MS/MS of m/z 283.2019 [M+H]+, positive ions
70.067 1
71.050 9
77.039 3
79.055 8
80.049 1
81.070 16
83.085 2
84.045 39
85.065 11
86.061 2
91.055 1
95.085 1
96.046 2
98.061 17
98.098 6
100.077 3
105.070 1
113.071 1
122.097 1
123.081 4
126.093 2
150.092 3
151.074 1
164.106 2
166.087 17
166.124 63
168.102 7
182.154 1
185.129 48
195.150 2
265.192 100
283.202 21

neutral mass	282.1943
formula	C15H26N2O3
fragments	265.192 C15H25N2O2+, 185.129 C9H17N2O2+, 166.124 C10H16NO+, 166.087 C9H12NO2+, 84.045 C4H6NO+
smiles	O=C1CCC(NCC2(O)CCCC2)C(C2CCCO2)N1
name	rac-(5R,6R)-5-{[(1-hydroxycyclopentyl)methyl]amino}-6-(oxolan-2-yl)piperidin-2-one
instrument	Bruker timsTOF Pro 2
collision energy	20/40/60 eV combined
ccs	169.3
